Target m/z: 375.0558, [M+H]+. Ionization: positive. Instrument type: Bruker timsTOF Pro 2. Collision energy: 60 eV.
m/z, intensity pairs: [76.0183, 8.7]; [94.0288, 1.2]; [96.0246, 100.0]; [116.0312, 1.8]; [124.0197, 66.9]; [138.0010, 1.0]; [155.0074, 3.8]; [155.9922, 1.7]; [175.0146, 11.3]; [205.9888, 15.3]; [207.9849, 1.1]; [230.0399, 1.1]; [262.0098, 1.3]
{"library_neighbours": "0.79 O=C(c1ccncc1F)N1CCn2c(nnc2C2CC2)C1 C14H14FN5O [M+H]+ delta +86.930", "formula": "C14H13F3N4OS2", "fragments": "205.9888 C7H3F3NOS+, 76.0183 C5H2N+", "smiles": "CN1CCc2nc(NC(=O)c3cccnc3SC(F)(F)F)sc2C1"}
